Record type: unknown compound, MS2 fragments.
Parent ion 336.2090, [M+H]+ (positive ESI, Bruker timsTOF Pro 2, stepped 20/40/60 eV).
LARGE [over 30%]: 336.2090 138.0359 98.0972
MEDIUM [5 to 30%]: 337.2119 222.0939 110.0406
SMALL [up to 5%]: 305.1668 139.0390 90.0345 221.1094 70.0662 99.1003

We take [M+H]+, so the intact neutral weighs 336.2090 - 1.0073 = 335.2017 Da.
Tolerance 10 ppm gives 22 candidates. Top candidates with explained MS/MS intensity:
C11H26FN9S +0.4 ppm, 81%
C18H26FN3O2 +2.4 ppm, 88%
C18H29N3OS -4.2 ppm, 76%
C13H27ClFN7 +5.0 ppm, 79%
C21H25N3O +5.9 ppm, 78%
Fragment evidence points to C18H26FN3O2; deviation +2.4 ppm, 7 rings plus double bonds.
Taking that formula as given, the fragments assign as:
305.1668 C17H22FN2O2+, loss of methylamine (CH5N)
222.0939 C12H13FNO2+, loss of C6H14N2
138.0359 C7H5FNO+, loss of C11H22N2O
110.0406 C6H5FN+, loss of C12H22N2O2
98.0972 C6H12N+, loss of C12H15FN2O2
Formula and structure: C18H26FN3O2; CC(C)CC(=O)Nc1ccc(C(=O)NC2CCCN(C)C2)cc1F
